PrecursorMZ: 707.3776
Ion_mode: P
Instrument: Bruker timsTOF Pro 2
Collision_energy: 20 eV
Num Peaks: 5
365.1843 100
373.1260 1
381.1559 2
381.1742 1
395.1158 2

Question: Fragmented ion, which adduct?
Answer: [2M+Na]+
Question: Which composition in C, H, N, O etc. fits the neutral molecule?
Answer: C20H26N2O3
Question: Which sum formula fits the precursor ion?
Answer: C40H52N4NaO6+
